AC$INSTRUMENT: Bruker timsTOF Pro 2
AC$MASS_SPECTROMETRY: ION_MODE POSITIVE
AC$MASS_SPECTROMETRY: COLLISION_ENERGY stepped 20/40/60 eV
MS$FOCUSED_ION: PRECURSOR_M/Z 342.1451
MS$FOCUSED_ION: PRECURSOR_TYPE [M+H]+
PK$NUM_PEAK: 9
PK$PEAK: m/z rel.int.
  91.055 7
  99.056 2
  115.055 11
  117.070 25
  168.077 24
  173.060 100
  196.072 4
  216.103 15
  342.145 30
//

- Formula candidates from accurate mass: C18H19N3O4 (+0.8 ppm), C8H20ClF4N7O (+7.1 ppm), C11H24N3O7P (+7.7 ppm), C10H20FN5O7 (+9.2 ppm); 57 CHNOPSFCl formulas within 10 ppm
- Molecular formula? C18H19N3O4
- Identified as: 4-(5,6-dimethyl-1-benzofuran-2-carbonyl)-2-(5-methyl-1,3,4-oxadiazol-2-yl)morpholine
- Output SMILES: Cc1nnc(C2CN(C(=O)c3cc4cc(C)c(C)cc4o3)CCO2)o1
